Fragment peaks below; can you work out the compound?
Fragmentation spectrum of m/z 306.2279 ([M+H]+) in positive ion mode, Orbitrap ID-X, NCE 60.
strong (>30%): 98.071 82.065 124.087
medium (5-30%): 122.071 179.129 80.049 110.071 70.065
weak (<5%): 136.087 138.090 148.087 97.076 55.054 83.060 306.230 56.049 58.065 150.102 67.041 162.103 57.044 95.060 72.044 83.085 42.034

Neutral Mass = 305.2216
Formula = C16H27N5O
Rdbe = 6
Smiles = Cn1ccnc1N1CCN(CC(=O)NC2CCCCC2)CC1
